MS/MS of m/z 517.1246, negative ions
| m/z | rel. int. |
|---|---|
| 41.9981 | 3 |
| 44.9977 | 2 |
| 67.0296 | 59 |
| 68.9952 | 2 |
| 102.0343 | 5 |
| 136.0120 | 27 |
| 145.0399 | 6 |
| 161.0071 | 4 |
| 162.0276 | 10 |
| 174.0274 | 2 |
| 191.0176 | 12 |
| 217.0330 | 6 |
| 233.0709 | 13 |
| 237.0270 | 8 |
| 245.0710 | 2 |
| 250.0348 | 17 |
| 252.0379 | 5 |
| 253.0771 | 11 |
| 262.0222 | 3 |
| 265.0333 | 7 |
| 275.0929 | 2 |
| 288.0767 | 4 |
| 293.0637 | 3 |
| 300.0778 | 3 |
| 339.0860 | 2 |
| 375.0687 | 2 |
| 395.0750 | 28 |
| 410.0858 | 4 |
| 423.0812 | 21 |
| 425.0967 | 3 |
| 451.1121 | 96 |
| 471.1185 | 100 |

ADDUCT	[M+HCOO]-
CANDIDATE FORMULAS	C14H26ClF5N6S2 (-1.1 ppm), C22H16F4N6O2 (-1.5 ppm), C12H27Cl2FN6O8 (+2.7 ppm), C15H21F4N6O5P (+3.6 ppm), C21H22FN6O2PS (+3.7 ppm); 203 CHNOPSFCl formulas within 5 ppm
FORMULA	C22H16F4N6O2
DIAGNOSTIC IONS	41.9981 = cyanate
GROUPS	amide, benzene ring, trifluoromethyl, aryl fluoride
SMILES	O=C(c1cc(Cc2n[nH]c(=O)c3ccccc23)ccc1F)N1CCn2nc(C(F)(F)F)nc2C1
NAME	Fluzoparib
INSTRUMENT	Orbitrap ID-X
COLLISION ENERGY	merged NCE 15/20/60
